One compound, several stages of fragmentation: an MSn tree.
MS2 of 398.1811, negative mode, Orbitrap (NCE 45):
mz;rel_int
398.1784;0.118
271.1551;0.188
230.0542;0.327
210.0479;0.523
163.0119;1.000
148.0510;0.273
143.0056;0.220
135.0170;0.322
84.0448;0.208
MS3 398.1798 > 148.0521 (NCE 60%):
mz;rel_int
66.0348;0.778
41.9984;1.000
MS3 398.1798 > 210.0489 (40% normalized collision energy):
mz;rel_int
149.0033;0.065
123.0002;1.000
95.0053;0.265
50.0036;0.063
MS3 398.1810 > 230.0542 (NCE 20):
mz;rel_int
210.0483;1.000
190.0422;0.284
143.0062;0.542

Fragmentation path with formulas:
C18H23F3N5O2- -(C11H17F3N2O)-> C7H6N3O-
C18H23F3N5O2- -(C9H17FN2O)-> C9H6F2N3O-
C18H23F3N5O2- -(C9H16N2O)-> C9H7F3N3O-
Which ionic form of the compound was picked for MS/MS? [M-H]-
What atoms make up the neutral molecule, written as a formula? C18H24F3N5O2
Connectivity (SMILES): O=C(Nc1cn(CC(F)(F)F)nc1C1CC1)N1CCC(N2CCCC2=O)CC1
